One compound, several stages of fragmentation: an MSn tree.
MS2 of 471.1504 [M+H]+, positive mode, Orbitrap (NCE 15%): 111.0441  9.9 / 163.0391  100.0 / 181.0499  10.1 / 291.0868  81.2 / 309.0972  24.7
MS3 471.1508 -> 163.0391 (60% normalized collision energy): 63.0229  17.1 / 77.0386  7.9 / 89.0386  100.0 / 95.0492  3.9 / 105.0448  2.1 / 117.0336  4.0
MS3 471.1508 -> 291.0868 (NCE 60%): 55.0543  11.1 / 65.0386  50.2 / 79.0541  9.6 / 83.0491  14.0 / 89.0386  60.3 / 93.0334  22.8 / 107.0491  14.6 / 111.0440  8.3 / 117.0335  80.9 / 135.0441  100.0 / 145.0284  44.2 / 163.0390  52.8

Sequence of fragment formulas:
C21H27O12+ -(C12H20O9)-> C9H7O3+
C21H27O12+ -(C6H12O6)-> C15H15O6+
FORMULA: C21H26O12
CLASS: Hydroxycinnamic acids and derivatives
SMILES: O=C(C=Cc1ccc(O)c(O)c1)OC1C(O)C=CC(OC2OC(CO)C(O)C(O)C2O)C1O
